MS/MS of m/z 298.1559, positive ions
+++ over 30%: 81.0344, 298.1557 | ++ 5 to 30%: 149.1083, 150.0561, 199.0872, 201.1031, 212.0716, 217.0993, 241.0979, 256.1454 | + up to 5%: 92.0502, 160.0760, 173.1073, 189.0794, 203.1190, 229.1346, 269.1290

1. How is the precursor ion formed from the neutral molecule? [M+H]+
2. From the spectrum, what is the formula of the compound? C17H19N3O2
3. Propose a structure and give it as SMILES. O=C1CC(NCc2ccco2)C(c2cccnc2)N1C1CC1
4. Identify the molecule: (4R,5S)-1-cyclopropyl-4-{[(furan-2-yl)methyl]amino}-5-(pyridin-3-yl)pyrrolidin-2-one
5. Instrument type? Bruker timsTOF Pro 2
6. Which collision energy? 20 eV
7. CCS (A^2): 170.8
